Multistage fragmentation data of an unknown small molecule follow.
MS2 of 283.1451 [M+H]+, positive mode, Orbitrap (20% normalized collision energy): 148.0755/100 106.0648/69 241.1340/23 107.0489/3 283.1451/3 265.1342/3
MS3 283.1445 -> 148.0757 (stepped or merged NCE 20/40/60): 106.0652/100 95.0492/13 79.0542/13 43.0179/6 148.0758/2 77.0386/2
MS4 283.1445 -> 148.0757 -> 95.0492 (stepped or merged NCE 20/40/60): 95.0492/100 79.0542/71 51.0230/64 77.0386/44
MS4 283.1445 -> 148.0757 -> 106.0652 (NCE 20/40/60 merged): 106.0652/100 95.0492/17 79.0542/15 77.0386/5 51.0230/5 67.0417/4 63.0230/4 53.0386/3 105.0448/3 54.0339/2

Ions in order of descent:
C17H19N2O2+ -(C8H9NO)-> C9H10NO+ -(C3H3N)-> C6H7O+
C17H19N2O2+ -(C8H9NO)-> C9H10NO+ -(C2H2O)-> C7H8N+
{"formula": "C17H18N2O2", "name": "4',4''-Methylenebis(acetanilide)", "smiles": "CC(=O)Nc1ccc(Cc2ccc(NC(C)=O)cc2)cc1"}
